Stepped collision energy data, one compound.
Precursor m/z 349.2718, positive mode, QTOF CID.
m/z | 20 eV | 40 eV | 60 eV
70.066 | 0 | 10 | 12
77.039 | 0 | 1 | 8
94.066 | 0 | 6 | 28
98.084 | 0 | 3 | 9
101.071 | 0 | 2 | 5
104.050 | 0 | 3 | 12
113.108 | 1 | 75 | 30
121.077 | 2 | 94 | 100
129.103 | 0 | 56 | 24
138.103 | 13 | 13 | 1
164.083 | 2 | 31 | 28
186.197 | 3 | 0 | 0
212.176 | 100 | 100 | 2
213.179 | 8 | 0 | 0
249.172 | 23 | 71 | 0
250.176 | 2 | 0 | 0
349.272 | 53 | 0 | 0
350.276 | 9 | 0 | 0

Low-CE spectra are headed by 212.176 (C11H22N3O+); high-CE spectra are headed by 121.077 (C7H9N2+).
- Precursor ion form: [M+H]+
- Top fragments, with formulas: 249.172 C13H21N4O+, 212.176 C11H22N3O+, 164.083 C8H10N3O+, 138.103 C7H12N3+, 129.103 C6H13N2O+, 121.077 C7H9N2+, 113.108 C6H13N2+, 104.050 C7H6N+
- Molecular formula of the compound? C18H32N6O
- Any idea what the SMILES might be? CN1CCN(CCC(C)(C)NC(=O)NC2CCc3[nH]cnc3C2)CC1
